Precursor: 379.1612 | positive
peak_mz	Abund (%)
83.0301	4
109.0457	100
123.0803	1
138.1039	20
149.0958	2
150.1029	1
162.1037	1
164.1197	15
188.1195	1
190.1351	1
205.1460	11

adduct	[M+H]+
neutral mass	378.1526
candidate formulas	C11H28Cl2N6O4 (-2.6 ppm), C16H17F3N8 (+2.9 ppm), C18H23FN4O2S (+3.6 ppm), C12H24Cl2N10 (-6.1 ppm), C12H28F2N4O3S2 (-8.4 ppm); 103 CHNOPSFCl formulas within 10 ppm
formula	C18H23FN4O2S
fragments	109.0457 C7H6F+
smiles	CC(C)c1ccnc(N2CCN(S(=O)(=O)Cc3ccccc3F)CC2)n1
instrument	Bruker timsTOF Pro 2
collision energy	40 eV
